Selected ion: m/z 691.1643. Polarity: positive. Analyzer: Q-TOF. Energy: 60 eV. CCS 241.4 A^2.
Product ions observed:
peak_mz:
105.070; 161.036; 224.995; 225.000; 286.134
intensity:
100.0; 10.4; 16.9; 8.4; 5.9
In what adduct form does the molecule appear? [2M+H]+. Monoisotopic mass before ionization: 345.0783. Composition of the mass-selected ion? C32H31N6O8S2+. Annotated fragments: 161.036 C8H5N2O2+; 105.070 C8H9+. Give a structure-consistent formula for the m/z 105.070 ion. C8H9+. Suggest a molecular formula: C16H15N3O4S. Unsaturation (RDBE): 11. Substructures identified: sulfonamide; benzene ring; pyrimidine. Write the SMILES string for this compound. Cc1cccc(CNS(=O)(=O)c2ccc3[nH]c(=O)[nH]c(=O)c3c2)c1.
